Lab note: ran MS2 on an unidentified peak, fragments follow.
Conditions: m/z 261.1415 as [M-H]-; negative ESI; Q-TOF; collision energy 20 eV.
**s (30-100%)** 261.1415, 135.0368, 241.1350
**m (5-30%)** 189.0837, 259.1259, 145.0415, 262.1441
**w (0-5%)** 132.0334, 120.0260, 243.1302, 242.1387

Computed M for [M-H]-: 261.1415 + 1.0073 = 262.1488
Formula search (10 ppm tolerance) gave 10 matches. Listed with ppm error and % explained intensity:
C15H19FN2O +2.4 ppm, 95%
C10H19F5N2 +7.4 ppm, 21%
C10H22N4O2S +9.3 ppm, 55%
The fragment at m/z 241.1350 argues against C10H22N4O2S, since only C15H19FN2O gives a fit, namely C15H17N2O-.
C15H19FN2O (+2.4 ppm, RDBE 7) gives the best fit to the product ions.
Which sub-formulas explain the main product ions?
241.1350 C15H17N2O-, loss of hydrogen fluoride (FH)
189.0837 C11H10FN2-, loss of C4H8O
135.0368 C7H4FN2-, loss of C8H14O
120.0260 C7H3FN-, loss of C8H15NO
Suggested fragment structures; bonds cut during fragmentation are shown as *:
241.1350 *c1cc(C#N)ccc1NCC1(C(O)C(C)C)CC1
189.0837 *C1(CNc2ccc(C#N)cc2F)CC1
135.0368 *Nc1ccc(C#N)cc1F
120.0260 *c1ccc(C#N)cc1F
The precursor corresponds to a C15H19FN2O species with structure CC(C)C(O)C1(CNc2ccc(C#N)cc2F)CC1.
